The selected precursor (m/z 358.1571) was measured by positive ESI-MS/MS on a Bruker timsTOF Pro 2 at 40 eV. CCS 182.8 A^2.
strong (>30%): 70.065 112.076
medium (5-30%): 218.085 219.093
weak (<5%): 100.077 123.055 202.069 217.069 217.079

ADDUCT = [M+H]+
NEUTRAL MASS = 357.1489
FORMULA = C19H20FN3O3
DIAGNOSTIC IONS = 70.065 = pyrrolinium (proline/pyrrolidine immonium)
SMILES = c1(Oc2ccc(F)cc2)cc(CNC(=O)C2CCCN2C(C)=O)ccn1
